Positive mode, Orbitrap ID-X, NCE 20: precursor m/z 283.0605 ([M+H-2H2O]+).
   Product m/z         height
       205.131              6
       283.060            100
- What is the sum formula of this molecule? C16H14O7
